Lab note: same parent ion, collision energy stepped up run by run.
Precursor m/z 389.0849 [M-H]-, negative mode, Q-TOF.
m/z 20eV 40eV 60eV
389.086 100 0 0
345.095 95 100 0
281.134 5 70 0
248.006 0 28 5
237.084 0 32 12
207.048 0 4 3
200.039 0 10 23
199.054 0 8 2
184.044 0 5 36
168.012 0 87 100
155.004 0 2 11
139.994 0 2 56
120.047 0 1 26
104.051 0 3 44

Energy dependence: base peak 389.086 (C15H21N2O6S2-) at low CE -> 168.012 (C7H6NO2S-) at high CE.
For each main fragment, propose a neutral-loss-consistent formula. 345.095 C14H21N2O4S2-, 248.006 C8H10NO4S2-, 200.039 C8H10NO3S-, 184.044 C8H10NO2S-, 168.012 C7H6NO2S-, 139.994 C6H4O2S-, 104.051 C7H6N-
Molecular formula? C15H22N2O6S2
Library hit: 1-[4-(dimethylsulfamoyl)benzenesulfonyl]-5-methylpiperidine-3-carboxylic acid
Enter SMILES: CC1CC(C(=O)O)CN(S(=O)(=O)c2ccc(S(=O)(=O)N(C)C)cc2)C1
